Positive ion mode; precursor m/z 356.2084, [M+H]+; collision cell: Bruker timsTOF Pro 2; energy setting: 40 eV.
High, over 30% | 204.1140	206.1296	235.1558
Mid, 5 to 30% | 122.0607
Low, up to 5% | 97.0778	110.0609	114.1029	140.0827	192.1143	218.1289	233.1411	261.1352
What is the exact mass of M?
355.2008
Identify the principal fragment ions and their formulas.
235.1558 C12H19N4O+, 218.1289 C12H16N3O+, 206.1296 C11H16N3O+, 204.1140 C11H14N3O+, 122.0607 C7H8NO+
The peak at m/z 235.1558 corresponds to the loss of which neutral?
C7H7NO
Formula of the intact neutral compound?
C19H25N5O2
In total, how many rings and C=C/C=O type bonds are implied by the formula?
10
Any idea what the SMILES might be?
Cc1cc(C)c(C(=O)N2CCC(c3cc(O)nc(N4CCCC4)n3)C2)[nH]1
What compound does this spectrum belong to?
6-[1-(3,5-dimethyl-1H-pyrrole-2-carbonyl)pyrrolidin-3-yl]-2-(pyrrolidin-1-yl)pyrimidin-4-ol
